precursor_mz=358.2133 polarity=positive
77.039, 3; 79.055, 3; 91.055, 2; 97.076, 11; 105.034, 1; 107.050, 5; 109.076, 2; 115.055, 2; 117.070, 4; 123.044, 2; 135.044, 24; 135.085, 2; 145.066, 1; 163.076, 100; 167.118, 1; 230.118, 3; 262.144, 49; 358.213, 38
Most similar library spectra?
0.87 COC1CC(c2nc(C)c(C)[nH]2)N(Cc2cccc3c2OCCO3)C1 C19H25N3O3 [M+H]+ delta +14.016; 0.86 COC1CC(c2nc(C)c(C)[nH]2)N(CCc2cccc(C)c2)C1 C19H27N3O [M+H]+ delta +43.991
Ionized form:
[M+H]+
What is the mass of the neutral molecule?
357.2052
Which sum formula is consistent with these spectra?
C20H27N3O3
Fragment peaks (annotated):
262.144 C15H20NO3+, 163.076 C10H11O2+, 135.044 C8H7O2+, 107.050 C7H7O+, 97.076 C5H9N2+
Characteristic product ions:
77.039 = phenyl
Total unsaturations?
9
SMILES:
C1C(OC)CC(c2nc(C)c(C)[nH]2)N1Cc1cccc2c1OCCCO2
Instrument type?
Bruker timsTOF Pro 2
Energy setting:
20/40/60 eV combined
CCS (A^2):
179.1
